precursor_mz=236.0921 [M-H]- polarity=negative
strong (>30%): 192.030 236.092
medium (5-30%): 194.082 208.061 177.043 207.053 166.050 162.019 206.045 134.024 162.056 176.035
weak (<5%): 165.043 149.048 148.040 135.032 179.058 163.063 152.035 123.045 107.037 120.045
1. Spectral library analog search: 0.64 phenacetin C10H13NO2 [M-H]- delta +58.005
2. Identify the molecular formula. C12H15NO4
3. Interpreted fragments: 208.061 C10H10NO4-; 194.082 C10H12NO3-; 192.030 C9H6NO4-
4. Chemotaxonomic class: Benzenoids > Benzene and substituted derivatives > Benzoic acids and derivatives
5. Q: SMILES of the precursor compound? CCOc1cc(NC(C)=O)ccc1C(=O)OC
6. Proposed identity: Ethopabate
7. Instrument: Orbitrap ID-X
8. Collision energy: NCE 30%
